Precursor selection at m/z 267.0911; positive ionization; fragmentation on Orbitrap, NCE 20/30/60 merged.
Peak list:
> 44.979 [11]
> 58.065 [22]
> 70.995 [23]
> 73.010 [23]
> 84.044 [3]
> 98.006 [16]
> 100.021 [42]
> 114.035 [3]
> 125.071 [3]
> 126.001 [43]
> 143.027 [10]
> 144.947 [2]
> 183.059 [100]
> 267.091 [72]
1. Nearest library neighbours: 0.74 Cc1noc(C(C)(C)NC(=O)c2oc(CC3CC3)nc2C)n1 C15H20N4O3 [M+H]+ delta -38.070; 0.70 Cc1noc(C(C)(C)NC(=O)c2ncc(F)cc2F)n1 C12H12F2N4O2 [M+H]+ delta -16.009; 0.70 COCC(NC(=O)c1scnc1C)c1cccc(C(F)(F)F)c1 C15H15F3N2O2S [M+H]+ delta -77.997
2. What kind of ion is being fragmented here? [M+H]+
3. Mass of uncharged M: 266.0837
4. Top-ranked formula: C11H14N4O2S
5. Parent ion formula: C11H15N4O2S+
6. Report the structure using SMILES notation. O=C(NC(C)(C)c1noc(C)n1)c1scnc1C
